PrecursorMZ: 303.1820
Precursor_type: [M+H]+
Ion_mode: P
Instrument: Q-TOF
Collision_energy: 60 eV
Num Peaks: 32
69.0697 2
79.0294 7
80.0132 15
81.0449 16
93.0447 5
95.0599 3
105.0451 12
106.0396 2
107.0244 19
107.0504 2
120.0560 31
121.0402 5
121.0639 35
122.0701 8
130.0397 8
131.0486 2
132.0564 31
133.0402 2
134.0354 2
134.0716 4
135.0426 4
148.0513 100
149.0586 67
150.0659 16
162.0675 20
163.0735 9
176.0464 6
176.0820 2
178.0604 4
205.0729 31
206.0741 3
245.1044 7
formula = C16H22N4O2
smiles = C(=O)(c1cc(=O)[nH]c2ncn(C)c12)N1CCC(CC(C)C)C1
